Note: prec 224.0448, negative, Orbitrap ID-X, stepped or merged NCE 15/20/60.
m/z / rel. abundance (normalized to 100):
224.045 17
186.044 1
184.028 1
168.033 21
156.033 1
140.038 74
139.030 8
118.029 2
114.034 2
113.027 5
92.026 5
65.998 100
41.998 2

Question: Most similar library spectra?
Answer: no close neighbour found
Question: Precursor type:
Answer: [M]-
Question: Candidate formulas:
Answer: C10H4N6O (-1.8 ppm), C9H14ClFOS (+2.1 ppm), C8H14FO2PS (+2.8 ppm), C9H8N2O5 (+4.2 ppm); 12 CHNOPSFCl formulas within 5 ppm
Question: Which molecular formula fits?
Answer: C10H4N6O
Question: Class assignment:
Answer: Organooxygen compounds / Carbonyl compounds
Question: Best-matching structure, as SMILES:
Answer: c1cccc2c1-c1nn3nnnc3nc1C2=O
